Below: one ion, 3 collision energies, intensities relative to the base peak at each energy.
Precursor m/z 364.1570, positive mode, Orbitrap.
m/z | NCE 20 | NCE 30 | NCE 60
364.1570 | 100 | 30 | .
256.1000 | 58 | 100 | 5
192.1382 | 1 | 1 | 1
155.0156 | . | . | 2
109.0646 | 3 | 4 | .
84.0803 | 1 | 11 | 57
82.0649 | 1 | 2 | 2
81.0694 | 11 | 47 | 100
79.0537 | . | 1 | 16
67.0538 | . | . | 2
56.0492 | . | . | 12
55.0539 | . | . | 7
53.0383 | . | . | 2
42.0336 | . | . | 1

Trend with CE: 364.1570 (C19H26NO4S+) dominant early, 81.0694 (C6H9+) dominant late.
adduct	[M+H]+
fragments	256.1000 C12H18NO3S+, 84.0803 C5H10N+, 81.0694 C6H9+, 79.0537 C6H7+, 56.0492 C3H6N+
formula	C19H25NO4S
smiles	COc1ccc(S(=O)(=O)C2CCN(C(=O)C3CC=CCC3)CC2)cc1
